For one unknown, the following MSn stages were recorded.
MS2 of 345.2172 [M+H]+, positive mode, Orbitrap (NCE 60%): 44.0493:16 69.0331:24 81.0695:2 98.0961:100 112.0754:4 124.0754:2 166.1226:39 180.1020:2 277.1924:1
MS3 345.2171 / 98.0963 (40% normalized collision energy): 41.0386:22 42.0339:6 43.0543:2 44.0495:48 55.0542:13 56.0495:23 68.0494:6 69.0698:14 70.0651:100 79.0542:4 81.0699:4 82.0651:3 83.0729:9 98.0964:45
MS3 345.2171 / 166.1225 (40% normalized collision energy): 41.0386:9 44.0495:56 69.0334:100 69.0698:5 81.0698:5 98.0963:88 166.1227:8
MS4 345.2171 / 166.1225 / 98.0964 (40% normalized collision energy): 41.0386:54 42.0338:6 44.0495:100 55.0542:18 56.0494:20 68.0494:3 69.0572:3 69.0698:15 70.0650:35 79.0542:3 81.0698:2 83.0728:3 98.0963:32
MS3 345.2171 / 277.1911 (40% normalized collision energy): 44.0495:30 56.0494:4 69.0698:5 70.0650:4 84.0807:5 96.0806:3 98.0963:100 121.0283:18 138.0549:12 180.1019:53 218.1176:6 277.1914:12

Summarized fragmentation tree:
C20H29N2O3+, minus C14H17NO3 gives C6H12N+
C20H29N2O3+, minus C10H13NO2 gives C10H16NO+, minus C4H4O gives C6H12N+
C20H29N2O3+, minus C4H4O gives C16H25N2O2+
- What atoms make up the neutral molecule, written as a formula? C20H28N2O3
- Can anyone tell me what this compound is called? 4-[(1-CYCLOPROPANECARBONYLPIPERIDIN-3-YL)METHOXY]-N-(PROPAN-2-YL)BENZAMIDE
- 2D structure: CC(C)NC(=O)c1ccc(OCC2CCCN(C(=O)C3CC3)C2)cc1
